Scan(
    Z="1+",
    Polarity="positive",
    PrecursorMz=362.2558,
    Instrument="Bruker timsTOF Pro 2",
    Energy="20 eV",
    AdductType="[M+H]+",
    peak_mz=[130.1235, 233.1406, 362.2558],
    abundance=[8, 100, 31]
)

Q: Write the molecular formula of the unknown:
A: C19H31N5O2
Q: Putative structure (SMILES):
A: CCc1cc(N2CCC(NC(=O)N3CCCCC3CCO)CC2)ncn1
